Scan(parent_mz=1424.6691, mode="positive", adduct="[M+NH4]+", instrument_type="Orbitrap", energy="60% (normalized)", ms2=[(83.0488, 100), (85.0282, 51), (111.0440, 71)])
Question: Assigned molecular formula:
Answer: C66H102O32
Question: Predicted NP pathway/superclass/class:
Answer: Terpenoids > Triterpenoids
Question: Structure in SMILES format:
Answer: C1(O)COC(OC2C(C)OC(OC3C(OC(=O)C45CCC(C)(C)CC4C4=CCC6C7(C)CCC(OC8OC(C(=O)O)C(O)C(O)C8OC8OC(CO)C(O)C(O)C8O)C(C)(C=O)C7CCC6(C)C4(C)CC5)OC(C)C(OC(C)=O)C3OC3OC(CO)C(O)C3O)C(O)C2O)C(O)C1O
